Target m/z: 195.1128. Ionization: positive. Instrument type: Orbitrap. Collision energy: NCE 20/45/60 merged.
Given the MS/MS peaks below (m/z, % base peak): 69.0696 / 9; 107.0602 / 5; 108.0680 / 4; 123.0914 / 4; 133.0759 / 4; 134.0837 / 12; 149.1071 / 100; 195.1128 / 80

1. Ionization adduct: [M+H]+
2. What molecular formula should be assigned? C10H14N2O2
3. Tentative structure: CC1CCCn2c(CC(=O)O)cnc21
